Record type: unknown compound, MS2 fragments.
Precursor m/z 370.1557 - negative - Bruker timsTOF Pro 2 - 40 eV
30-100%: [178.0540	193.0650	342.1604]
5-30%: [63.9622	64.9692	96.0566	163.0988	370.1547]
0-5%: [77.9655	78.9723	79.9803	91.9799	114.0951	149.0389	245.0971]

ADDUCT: [M-H]-
PRECURSOR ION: C15H24N5O4S-
FORMULA: C15H25N5O4S
NAME: 2,6-dimethyl-N-[1-(1-methyl-1H-pyrazol-5-yl)-2-oxopiperidin-3-yl]morpholine-4-sulfonamide
SMILES: CC1CN(S(=O)(=O)NC2CCCN(c3ccnn3C)C2=O)CC(C)O1
